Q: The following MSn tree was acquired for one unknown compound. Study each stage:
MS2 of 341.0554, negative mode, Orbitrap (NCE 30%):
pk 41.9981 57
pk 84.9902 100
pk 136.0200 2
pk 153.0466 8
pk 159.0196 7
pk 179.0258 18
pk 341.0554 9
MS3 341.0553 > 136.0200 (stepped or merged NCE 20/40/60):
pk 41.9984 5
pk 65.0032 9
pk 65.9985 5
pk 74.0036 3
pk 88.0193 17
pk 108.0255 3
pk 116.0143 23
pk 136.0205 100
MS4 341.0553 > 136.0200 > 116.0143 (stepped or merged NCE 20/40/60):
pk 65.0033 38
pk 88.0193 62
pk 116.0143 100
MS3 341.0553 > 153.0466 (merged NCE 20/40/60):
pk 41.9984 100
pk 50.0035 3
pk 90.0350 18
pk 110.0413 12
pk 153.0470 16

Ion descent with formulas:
C15H9F4N2O3- -(C8H6F3NO2)-> C7H3FNO- -(FH)-> C7H2NO-
C15H9F4N2O3- -(C8H3F3O2)-> C7H6FN2O-
Which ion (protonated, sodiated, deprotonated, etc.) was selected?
[M-H]-
Write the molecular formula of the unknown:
C15H10F4N2O3
What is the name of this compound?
2-fluoro-5-[2-(trifluoromethoxy)benzamido]benzamide
Predicted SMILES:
NC(=O)c1cc(NC(=O)c2ccccc2OC(F)(F)F)ccc1F
